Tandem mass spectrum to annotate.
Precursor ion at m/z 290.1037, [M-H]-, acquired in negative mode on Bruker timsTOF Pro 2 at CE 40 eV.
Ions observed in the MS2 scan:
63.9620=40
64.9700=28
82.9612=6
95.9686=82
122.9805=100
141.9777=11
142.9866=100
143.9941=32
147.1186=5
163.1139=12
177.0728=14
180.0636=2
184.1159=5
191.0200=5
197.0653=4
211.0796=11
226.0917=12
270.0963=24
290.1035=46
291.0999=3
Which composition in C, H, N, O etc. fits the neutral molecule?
C13H19F2NO2S
Structural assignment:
Cc1c(C)c(C)c(S(=O)(=O)NCC(F)F)c(C)c1C
